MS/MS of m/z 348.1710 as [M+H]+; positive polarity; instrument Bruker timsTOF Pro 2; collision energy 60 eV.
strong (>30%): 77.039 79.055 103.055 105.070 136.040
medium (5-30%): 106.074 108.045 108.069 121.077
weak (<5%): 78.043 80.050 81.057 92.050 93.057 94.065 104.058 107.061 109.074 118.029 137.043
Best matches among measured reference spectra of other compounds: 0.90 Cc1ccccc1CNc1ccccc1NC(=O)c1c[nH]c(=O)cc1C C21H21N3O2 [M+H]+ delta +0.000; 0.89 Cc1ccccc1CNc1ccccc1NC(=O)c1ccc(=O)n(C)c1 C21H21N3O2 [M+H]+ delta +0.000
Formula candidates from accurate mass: C14H26F4NO2P (0.0 ppm), C21H21N3O2 (+1.0 ppm), C13H28ClF2N3OS (+7.9 ppm), C12H24F3N3O5 (-8.9 ppm), C9H18F5N9 (+9.2 ppm); 51 CHNOPSFCl formulas within 10 ppm
Proposed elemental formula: C21H21N3O2
Can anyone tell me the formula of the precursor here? C21H22N3O2+
SMILES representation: C(CNc1ccc(NC(=O)c2c[nH]c(=O)cc2C)cc1)c1ccccc1
Name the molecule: 4-methyl-6-oxo-N-{4-[(2-phenylethyl)amino]phenyl}-1,6-dihydropyridine-3-carboxamide
